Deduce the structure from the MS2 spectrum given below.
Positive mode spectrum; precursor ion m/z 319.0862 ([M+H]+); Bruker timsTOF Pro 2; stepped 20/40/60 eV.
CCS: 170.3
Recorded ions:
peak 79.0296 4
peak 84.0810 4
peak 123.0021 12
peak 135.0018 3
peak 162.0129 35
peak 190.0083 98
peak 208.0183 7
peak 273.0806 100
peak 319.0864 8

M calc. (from [M+H]+): 319.0862 - 1.0073 = 318.0789 Da
Formula: C14H14N4O3S, +0.8 ppm, RDBE 10 (one of 74 candidates at 10 ppm).
MS2 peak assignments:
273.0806 C13H13N4OS+, loss of formic acid (or H2O + CO) (CH2O2)
190.0083 C8H4N3OS+, loss of C6H11NO2
162.0129 C7H4N3S+, loss of C7H11NO3
123.0021 C5H3N2S+, loss of C9H12N2O3
79.0296 C4H3N2+, loss of C10H12N2O3S
This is 1-[2-(pyrimidin-2-yl)-1,3-thiazole-4-carbonyl]piperidine-2-carboxylic acid (C14H14N4O3S): O=C(O)C1CCCCN1C(=O)c1csc(-c2ncccn2)n1
